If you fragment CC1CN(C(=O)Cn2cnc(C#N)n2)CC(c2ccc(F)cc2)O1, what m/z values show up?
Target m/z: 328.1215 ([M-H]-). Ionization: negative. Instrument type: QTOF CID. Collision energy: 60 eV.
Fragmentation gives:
(93.021,1.00) <C3HN4->;(95.031,0.28) <C6H4F->;(107.035,0.02) <C4H3N4->;(107.038,0.03);(109.045,0.07) <C7H6F->;(119.030,0.13) <C8H4F->;(133.015,0.08) <C5HN4O->;(135.024,0.05);(137.041,0.16) <C8H6FO->;(137.047,0.03) <C5H5N4O->
